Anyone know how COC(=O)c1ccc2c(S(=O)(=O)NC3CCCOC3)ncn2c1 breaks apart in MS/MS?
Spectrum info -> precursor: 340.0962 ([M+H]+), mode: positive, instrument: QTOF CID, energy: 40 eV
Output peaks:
84.081 (34), 85.065 (21), 92.049 (21), 117.045 (34), 120.044 (43), 136.040 (999), 145.040 (50), 147.056 (93), 148.040 (103), 150.056 (26), 154.050 (61), 164.035 (394), 175.050 (672), 177.065 (67), 182.045 (25), 239.013 (53)
CCS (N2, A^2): 174.0
